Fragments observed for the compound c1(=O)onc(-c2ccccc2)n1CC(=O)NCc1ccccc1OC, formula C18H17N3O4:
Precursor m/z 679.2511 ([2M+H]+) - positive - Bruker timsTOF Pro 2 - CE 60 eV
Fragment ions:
+++ 30-100%: 121.0656 [C8H9O+]. ++ 5-30%: 91.0544 [C7H7+] 93.0710 [C7H9+]. + 0-5%: 131.0617 [C8H7N2+].
